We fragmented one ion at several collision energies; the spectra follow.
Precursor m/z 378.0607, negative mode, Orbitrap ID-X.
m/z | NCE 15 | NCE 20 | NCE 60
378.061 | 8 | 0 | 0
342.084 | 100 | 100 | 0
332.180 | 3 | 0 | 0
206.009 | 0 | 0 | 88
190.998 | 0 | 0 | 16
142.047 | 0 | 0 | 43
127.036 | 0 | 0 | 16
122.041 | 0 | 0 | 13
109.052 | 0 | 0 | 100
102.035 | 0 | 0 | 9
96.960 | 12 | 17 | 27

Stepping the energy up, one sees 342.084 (C13H14F2N5O2S-) lose its lead to 109.052 (C4H5N4-).
- What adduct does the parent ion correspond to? [M+Cl]-
- MS2 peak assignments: 342.084 C13H14F2N5O2S-, 206.009 C7H6F2NO2S-, 190.998 C7H5F2O2S-, 127.036 C7H5F2-, 109.052 C4H5N4-
- Molecular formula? C13H15F2N5O2S
- Annotation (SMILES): O=S(=O)(c1cccc(C(F)F)c1)N1CCN(c2ncn[nH]2)CC1
- Which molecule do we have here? 1-[3-(difluoromethyl)benzenesulfonyl]-4-(1H-1,2,4-triazol-3-yl)piperazine
